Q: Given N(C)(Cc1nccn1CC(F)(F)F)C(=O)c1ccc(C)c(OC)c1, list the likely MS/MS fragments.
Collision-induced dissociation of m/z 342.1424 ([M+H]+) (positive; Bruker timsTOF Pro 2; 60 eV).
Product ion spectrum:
strong (>30%): 91.054 [C7H7+]
medium (5-30%): 77.039 [C6H5+] 105.034 [C7H5O+] 106.042 121.065 [C8H9O+] 149.060 [C9H9O2+] 163.048 [C6H6F3N2+]
weak (<5%): 65.039 93.070 [C7H9+]
CCS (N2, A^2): 178.6
